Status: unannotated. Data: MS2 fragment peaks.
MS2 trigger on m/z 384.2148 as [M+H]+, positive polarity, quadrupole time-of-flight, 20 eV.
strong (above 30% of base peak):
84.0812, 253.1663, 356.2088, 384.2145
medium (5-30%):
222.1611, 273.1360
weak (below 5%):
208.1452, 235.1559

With [M+H]+ as the ion type, we get M = 384.2148 - 1.0073 = 383.2075.
Elemental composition C19H25N7O2 (+1.4 ppm, RDBE 11), picked from 50 formulas within 10 ppm.
Working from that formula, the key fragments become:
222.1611 C12H20N3O+, loss of C7H6N4O
208.1452 C11H18N3O+, loss of C8H8N4O
84.0812 C5H10N+, loss of C14H16N6O2
All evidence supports C19H25N7O2 with the connectivity O=C(C1CCCN1C)N1CCN(C(=O)Cn2nnc(-c3ccccc3)n2)CC1.
